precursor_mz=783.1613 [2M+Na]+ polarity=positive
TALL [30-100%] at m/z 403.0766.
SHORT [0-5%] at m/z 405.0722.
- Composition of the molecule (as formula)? C17H20N2O4S2
- Which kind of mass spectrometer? Bruker timsTOF Pro 2
- Energy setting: stepped 20/40/60 eV
- CCS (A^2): 275.4
